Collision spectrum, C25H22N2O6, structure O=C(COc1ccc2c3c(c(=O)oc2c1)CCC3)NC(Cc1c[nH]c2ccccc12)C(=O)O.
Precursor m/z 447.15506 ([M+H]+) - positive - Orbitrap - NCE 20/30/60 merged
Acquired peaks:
strong (>30%): 130.06517 144.08090 158.08395 170.06022 188.07082 401.15019
medium (5-30%): 118.06513 132.08088 142.06528 143.07304 146.06013 154.06515 159.09185 171.09194 187.07561 200.09466 203.07050 215.07051 260.09177 447.15543
